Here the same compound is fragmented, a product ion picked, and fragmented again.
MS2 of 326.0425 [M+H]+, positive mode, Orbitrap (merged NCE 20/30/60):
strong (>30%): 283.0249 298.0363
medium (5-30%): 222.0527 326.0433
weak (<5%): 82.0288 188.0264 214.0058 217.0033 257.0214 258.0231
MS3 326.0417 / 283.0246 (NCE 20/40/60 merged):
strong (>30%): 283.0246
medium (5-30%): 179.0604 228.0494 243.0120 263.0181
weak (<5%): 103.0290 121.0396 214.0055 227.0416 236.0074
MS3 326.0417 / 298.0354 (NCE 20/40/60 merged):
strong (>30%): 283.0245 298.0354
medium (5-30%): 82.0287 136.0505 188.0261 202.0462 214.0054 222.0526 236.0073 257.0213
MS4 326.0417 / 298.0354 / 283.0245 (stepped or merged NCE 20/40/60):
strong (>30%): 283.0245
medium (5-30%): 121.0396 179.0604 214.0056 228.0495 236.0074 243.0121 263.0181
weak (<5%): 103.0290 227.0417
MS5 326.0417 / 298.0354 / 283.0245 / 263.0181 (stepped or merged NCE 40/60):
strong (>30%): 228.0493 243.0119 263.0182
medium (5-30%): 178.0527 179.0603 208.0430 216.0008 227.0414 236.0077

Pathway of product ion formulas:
C13H8ClF3N5+, minus HN3 gives C13H7ClF3N2+
C13H8ClF3N5+, minus N2 gives C13H8ClF3N3+, minus HN gives C13H7ClF3N2+, minus FH gives C13H6ClF2N2+
FORMULA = C13H7ClF3N5
SMILES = FC(F)(F)c1cc(-c2cncc(-c3nn[nH]n3)c2)ccc1Cl
